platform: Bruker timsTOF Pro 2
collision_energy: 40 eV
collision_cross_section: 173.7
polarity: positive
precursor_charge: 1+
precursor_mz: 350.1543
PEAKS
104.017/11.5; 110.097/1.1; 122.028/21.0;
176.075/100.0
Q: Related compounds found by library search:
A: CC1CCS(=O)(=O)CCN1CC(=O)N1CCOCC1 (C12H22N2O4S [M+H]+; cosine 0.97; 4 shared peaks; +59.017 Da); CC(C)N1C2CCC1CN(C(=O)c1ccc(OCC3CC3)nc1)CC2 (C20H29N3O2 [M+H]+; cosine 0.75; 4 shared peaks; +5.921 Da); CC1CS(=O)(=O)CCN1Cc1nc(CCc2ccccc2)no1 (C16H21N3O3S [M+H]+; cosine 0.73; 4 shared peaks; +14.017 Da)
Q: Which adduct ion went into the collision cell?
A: [M+H]+
Q: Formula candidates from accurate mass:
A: C13H22F2N5O2P (-2.6 ppm), C17H23N3O3S (+2.9 ppm), C18H16FN7 (+5.4 ppm), C11H23ClF3N5O2 (-6.3 ppm); 60 CHNOPSFCl formulas within 10 ppm
Q: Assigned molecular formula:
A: C17H23N3O3S
Q: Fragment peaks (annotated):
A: 176.075 C7H14NO2S+, 122.028 C3H8NO2S+, 104.017 C3H6NOS+
Q: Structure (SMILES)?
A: CC1CCS(=O)(=O)CCN1Cc1nc(CCc2ccccc2)no1
